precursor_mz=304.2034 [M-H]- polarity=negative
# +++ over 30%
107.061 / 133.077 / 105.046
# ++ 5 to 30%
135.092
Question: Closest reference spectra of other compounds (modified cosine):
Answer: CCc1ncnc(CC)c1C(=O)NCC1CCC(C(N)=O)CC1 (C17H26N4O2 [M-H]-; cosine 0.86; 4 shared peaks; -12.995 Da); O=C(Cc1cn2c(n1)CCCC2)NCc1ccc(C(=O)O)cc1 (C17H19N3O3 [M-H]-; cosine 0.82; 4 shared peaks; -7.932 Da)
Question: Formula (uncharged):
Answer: C17H27N3O2
Question: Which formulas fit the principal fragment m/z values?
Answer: 135.092 C8H11N2-; 133.077 C8H9N2-; 107.061 C6H7N2-; 105.046 C6H5N2-
Question: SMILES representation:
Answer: CCc1ncnc(CC)c1C(=O)NCC1CCCC(CO)C1
Question: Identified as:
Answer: 4,6-diethyl-N-{[(1S,3R)-3-(hydroxymethyl)cyclohexyl]methyl}pyrimidine-5-carboxamide
Question: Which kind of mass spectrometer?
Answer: Bruker timsTOF Pro 2
Question: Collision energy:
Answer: 60 eV
Question: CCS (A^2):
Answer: 176.9
